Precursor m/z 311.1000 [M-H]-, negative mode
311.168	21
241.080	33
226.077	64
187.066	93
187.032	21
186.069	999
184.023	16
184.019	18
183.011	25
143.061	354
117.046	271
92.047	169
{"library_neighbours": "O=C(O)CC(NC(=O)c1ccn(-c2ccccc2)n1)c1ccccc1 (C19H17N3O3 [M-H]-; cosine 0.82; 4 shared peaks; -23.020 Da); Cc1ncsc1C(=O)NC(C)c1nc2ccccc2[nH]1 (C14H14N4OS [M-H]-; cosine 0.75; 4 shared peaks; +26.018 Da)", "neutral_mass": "312.1083", "formula": "C13H12N8O2", "smiles": "NC(=O)c1cc(C(=O)NCc2nnn[nH]2)nn1-c1ccccc1", "instrument": "Bruker timsTOF Pro 2", "collision_energy": "40 eV", "ccs": "194.2"}
